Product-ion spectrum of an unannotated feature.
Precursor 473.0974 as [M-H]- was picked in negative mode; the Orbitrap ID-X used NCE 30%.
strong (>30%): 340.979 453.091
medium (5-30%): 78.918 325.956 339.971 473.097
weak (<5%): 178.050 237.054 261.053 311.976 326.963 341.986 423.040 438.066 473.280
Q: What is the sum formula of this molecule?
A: C22H24BrFN4O2
Q: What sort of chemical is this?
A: Benzodiazines
Q: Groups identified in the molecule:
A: methoxy, tertiary amine, aniline nitrogen, benzene ring, piperidine, pyrimidine, aryl fluoride
Q: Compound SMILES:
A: COc1cc2c(Nc3ccc(Br)cc3F)ncnc2cc1OCC1CCN(C)CC1
Q: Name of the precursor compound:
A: Vandetanib
